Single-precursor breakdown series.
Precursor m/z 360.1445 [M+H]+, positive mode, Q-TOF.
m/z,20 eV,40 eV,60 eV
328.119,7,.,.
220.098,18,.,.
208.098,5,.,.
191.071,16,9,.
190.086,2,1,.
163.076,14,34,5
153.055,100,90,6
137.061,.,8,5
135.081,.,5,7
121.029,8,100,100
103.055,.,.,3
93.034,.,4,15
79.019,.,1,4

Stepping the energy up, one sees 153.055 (C8H9O3+) lose its lead to 121.029 (C7H5O2+).
1. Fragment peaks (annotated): 220.098 C12H14NO3+; 191.071 C11H11O3+; 163.076 C10H11O2+; 153.055 C8H9O3+; 121.029 C7H5O2+; 93.034 C6H5O+
2. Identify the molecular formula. C19H21NO6
3. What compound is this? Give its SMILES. COc1ccc2c(c1)OCC(C(=O)NCc1cc(C(=O)OC)c(C)o1)C2
4. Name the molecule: methyl 5-{[(7-methoxy-3,4-dihydro-2H-1-benzopyran-3-yl)formamido]methyl}-2-methylfuran-3-carboxylate
